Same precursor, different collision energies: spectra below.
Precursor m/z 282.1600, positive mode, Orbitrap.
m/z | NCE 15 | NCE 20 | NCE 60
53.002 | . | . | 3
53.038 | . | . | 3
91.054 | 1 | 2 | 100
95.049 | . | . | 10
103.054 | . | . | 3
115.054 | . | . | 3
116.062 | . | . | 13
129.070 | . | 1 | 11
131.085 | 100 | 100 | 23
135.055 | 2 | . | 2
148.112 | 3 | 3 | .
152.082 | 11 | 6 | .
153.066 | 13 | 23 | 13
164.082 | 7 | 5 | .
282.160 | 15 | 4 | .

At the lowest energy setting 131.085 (C10H11+) is the base peak; at the highest, 91.054 (C7H7+) is.
ADDUCT: [M+H]+
FRAGMENTS: 152.082 C7H10N3O+, 131.085 C10H11+, 129.070 C10H9+, 116.062 C9H8+, 91.054 C7H7+
FORMULA: C17H19N3O
SMILES: O=C(NC(c1ccccc1)C1CC1)c1cc(C2CC2)[nH]n1
